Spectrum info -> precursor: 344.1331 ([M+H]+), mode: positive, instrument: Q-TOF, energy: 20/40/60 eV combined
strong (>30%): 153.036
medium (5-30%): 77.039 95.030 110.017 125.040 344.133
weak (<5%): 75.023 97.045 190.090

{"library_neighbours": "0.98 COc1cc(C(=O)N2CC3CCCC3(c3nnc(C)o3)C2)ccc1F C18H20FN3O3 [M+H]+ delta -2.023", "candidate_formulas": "C16H22FNO4S (+1.4 ppm), C11H17F4N5O3 (-2.7 ppm), C11H18ClN9O2 (-4.0 ppm), C16H23ClFN3S (-7.9 ppm), C13H24Cl2FN3O2 (+8.3 ppm); 59 CHNOPSFCl formulas within 10 ppm", "formula": "C16H22FNO4S", "smiles": "COc1cc(C(=O)N(C)C2CCCCC2S(C)(=O)=O)ccc1F"}
